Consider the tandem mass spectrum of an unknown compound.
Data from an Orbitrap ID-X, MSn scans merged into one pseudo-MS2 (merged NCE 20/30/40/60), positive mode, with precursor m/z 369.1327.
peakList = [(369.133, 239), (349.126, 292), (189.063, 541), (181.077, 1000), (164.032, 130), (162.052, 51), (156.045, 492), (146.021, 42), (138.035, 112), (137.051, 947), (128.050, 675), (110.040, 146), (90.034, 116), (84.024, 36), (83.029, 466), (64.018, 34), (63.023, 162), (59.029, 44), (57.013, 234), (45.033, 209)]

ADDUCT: [M+H]+
FORMULA: C17H16F4N4O
SMILES: Cc1cnc(C(=O)N2CCN(c3ccc(C(F)(F)F)cn3)CC2)c(F)c1
